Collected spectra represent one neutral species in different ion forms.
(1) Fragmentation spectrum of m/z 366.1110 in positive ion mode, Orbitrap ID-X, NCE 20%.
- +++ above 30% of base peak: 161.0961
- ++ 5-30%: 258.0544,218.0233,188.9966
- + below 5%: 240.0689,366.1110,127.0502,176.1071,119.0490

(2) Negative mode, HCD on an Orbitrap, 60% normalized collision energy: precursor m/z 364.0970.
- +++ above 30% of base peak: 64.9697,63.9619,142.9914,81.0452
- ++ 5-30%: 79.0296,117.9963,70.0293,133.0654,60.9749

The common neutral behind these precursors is 365.1037 from 366.1110 as [M+H]+, 365.1043 from 364.0970 as [M-H]-.
formula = C16H19N3O5S
fragments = from the [M+H]+ precursor, 258.0544 C9H12N3O4S+, 240.0689 C11H14NO3S+, 218.0233 C6H8N3O4S+, 188.9966 C5H5N2O4S+, 161.0961 C11H13O+
smiles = C1(c2cccc(OC)c2)CCCN1S(=O)(=O)c1cnn(CC(=O)O)c1
